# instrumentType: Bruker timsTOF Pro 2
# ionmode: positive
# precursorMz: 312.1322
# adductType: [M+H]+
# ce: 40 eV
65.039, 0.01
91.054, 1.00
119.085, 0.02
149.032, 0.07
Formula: C15H16F3N3O
Fragments: 149.032 C5H4F3N2+, 91.054 C7H7+
Smiles: CC(CNC(=O)Cn1ccc(C(F)(F)F)n1)c1ccccc1
